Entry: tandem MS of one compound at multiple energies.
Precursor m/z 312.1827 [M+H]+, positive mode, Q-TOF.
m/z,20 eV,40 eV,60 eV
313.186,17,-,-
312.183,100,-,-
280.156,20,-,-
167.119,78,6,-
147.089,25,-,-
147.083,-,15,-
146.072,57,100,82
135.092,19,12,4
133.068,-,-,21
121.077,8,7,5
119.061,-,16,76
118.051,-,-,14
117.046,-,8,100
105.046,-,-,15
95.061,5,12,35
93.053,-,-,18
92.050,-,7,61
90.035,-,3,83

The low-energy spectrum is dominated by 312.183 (C17H22N5O+), the high-energy spectrum by 117.046 (C7H5N2+).
Formula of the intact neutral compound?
C17H21N5O
Top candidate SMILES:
COCC1CN(c2nc(C)ccc2C#N)CC1c1cnn(C)c1
